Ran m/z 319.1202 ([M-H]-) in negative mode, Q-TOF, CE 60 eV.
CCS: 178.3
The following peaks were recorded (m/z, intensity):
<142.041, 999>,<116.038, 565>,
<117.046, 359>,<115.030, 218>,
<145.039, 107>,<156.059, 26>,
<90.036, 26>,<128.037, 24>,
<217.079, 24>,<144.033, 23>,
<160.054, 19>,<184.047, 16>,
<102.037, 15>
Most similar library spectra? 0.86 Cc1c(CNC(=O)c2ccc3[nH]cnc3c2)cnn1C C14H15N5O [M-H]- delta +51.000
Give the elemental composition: C18H16N4O2
Assign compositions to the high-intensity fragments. 145.039 C8H5N2O-; 142.041 C8H4N3-; 117.046 C7H5N2-; 116.038 C7H4N2-; 115.030 C7H3N2-
What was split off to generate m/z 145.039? C10H10N2O
Calculate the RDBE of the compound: 13
Elucidated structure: O=C1NCCN(C(=O)c2c[nH]c3ncccc23)C1c1ccccc1
